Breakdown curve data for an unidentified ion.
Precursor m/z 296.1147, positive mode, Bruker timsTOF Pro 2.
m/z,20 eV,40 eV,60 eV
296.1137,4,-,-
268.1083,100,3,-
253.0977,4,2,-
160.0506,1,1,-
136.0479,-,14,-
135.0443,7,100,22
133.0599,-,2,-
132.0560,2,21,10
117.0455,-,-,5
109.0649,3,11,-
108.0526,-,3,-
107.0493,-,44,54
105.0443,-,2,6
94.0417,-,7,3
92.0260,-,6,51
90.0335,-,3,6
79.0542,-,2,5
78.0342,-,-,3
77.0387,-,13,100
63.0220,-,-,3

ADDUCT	[M+H]+
FRAGMENTS	135.0443 C8H7O2+; 109.0649 C7H9O+; 107.0493 C7H7O+; 77.0387 C6H5+
FORMULA	C15H13N5O2
NAME	3-methoxy-N-[4-(1H-1,2,3,4-tetrazol-5-yl)phenyl]benzamide
SMILES	COc1cccc(C(=O)Nc2ccc(-c3nnn[nH]3)cc2)c1
